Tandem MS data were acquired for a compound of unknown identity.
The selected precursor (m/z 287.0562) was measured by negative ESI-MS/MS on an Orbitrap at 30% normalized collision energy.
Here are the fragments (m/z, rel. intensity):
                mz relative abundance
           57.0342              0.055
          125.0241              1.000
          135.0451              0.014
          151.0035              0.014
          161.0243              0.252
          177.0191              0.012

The [M-H]- assignment implies a neutral mass of 287.0562 + 1.0073 = 288.0635 Da.
We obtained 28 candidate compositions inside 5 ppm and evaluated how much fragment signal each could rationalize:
C15H12O6 +0.3 ppm, 100%
C13H14F2O3S +1.1 ppm, 100%
C10H13ClN4O4 +3.3 ppm, 100%
C12H13FO7 -3.7 ppm, 100%
C9H13N4O5P +3.9 ppm, 100%
Tied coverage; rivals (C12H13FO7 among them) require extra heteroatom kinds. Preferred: C15H12O6, +0.3 ppm, RDBE 10.
Top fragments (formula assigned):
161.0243 C9H5O3-, loss of C6H6O3
125.0241 C6H5O3-, loss of C9H6O3
57.0342 C3H5O-, loss of C12H6O5
Fragment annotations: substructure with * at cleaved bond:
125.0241 *Oc1cc(O)cc(O)c1*
What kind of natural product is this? Shikimates and Phenylpropanoids > Flavonoids
Identity: 4H-1-Benzopyran-4-one, 2-(2,6-dihydroxyphenyl)-2,3-dihydro-5,7-dihydroxy-, (2S)-, C15H12O6, structure O=C1CC(c2c(O)cccc2O)Oc2cc(O)cc(O)c21.
